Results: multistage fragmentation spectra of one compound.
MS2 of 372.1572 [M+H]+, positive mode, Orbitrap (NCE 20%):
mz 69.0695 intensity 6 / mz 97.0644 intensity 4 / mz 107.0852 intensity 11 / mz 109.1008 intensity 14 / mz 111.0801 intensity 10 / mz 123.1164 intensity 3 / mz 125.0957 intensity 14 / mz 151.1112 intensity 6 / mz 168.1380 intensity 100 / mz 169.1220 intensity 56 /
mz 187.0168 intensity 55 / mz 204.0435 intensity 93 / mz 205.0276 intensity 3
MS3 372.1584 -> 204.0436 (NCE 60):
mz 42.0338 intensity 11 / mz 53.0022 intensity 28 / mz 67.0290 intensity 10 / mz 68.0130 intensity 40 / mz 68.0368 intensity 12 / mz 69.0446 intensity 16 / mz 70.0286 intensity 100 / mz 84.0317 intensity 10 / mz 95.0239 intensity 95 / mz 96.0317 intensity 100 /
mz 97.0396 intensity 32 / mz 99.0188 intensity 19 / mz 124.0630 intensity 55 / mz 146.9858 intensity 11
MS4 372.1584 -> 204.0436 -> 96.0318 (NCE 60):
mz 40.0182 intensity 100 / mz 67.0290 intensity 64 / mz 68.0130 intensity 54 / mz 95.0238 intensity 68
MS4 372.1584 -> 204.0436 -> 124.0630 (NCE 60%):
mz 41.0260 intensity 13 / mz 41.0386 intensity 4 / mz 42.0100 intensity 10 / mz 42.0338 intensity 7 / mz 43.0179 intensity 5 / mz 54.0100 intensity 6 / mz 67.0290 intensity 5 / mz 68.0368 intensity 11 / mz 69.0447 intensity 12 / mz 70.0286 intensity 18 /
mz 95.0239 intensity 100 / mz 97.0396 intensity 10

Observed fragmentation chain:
C16H26N3O5S+ -(C10H16O2)-> C6H10N3O3S+ -(C2H6NO2S)-> C4H4N2O+
C16H26N3O5S+ -(C10H16O2)-> C6H10N3O3S+ -(H2NO2S)-> C6H8N2O+
{"formula": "C16H25N3O5S", "smiles": "CC(C)C1CC(CC(=O)NS(=O)(=O)c2cnn3c2OCCC3)CCO1"}
